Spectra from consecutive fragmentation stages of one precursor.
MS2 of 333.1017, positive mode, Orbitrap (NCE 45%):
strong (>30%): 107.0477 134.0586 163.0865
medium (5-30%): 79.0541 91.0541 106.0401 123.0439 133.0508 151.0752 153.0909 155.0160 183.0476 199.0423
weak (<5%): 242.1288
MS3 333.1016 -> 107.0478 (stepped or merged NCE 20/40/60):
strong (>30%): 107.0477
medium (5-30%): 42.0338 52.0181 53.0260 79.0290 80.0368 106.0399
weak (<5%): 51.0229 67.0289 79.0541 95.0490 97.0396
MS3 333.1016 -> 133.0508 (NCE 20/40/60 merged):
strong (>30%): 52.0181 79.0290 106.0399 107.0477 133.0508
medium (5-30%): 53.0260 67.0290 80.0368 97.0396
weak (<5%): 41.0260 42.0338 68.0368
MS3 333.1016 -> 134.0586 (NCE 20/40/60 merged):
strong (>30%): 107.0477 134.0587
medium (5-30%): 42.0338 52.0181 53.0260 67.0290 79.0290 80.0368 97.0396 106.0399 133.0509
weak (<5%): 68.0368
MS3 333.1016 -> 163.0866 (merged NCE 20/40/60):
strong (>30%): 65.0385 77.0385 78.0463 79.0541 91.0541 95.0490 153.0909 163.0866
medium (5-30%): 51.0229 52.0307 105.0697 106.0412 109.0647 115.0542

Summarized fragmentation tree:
C15H17N4O3S+ -(C9H12O3S)-> C6H5N4+
C15H17N4O3S+ -(C9H11O3S)-> C6H6N4+
Question: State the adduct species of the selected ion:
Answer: [M+H]+
Question: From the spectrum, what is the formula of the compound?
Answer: C15H16N4O3S
Question: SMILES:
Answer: CCOc1ccc(S(=O)(=O)Nc2cnc3ccnn3c2)cc1C
